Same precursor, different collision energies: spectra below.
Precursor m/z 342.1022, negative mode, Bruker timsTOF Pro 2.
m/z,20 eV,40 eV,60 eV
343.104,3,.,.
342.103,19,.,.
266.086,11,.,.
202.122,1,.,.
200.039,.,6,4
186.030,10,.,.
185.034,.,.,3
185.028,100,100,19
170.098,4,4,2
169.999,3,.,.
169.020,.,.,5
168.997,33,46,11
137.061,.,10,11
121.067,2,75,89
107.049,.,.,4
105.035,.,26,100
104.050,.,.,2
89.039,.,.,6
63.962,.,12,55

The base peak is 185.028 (C8H9O3S-) when the collision energy is low and 105.035 (C7H5O-) when it is high.
Adduct: [M-H]-
Formula: C15H21NO6S
Name: 2-(methoxymethyl)-1-[3-(methoxymethyl)benzenesulfonyl]pyrrolidine-2-carboxylic acid
Smiles: COCc1cccc(S(=O)(=O)N2CCCC2(COC)C(=O)O)c1
